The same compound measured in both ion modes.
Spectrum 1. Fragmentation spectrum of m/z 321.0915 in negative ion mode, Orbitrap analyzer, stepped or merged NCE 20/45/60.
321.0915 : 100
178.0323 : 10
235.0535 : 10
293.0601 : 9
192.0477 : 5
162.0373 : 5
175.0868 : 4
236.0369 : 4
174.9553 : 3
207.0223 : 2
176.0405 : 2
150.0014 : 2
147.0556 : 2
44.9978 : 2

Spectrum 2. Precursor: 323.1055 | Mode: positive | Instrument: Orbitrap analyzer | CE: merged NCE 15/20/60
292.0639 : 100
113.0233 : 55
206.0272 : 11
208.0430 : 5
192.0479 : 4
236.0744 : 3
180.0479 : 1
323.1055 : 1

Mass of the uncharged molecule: 322.0988 from 321.0915 as [M-H]-; 322.0982 from 323.1055 as [M+H]+.
1. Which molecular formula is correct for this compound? C15H18N2O4S
2. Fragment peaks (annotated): from the [M+H]+ precursor, 292.0639 C14H14NO4S+; 208.0430 C10H10NO2S+; 206.0272 C10H8NO2S+; 192.0479 C10H10NOS+; 113.0233 C5H5O3+
3. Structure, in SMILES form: CNC(=O)c1c(NC(=O)C2=COCCO2)sc2c1CCCC2
